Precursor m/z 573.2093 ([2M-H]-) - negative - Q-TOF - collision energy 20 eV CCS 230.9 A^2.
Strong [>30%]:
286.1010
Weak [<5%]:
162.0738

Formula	C12H15F2N3O3
Fragments	286.1010 C12H14F2N3O3-
Groups	carboxylic acid; amide; pyrazole
Smiles	O=C(O)Cn1ccc(NC(=O)C2CCC(F)(F)CC2)n1
